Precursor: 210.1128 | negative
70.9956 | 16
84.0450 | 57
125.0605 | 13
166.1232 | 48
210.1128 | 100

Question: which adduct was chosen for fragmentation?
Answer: [M-H]-
Question: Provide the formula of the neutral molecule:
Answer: C11H17NO3
Question: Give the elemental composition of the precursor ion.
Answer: C11H16NO3-
Question: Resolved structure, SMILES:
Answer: O=C(O)C1CCC(NC(=O)C2CC2)CC1
Question: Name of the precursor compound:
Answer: 4-cyclopropaneamidocyclohexane-1-carboxylic acid
Question: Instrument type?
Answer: Orbitrap ID-X
Question: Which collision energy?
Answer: NCE 30%
